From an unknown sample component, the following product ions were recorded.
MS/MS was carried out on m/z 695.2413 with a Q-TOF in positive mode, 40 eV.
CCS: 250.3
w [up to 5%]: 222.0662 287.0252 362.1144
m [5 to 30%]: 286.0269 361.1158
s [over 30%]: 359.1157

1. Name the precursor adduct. [2M+Na]+
2. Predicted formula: C15H20N4O3S
3. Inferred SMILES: CCC(C)NC(=O)c1ccccc1NS(=O)(=O)c1cn(C)cn1
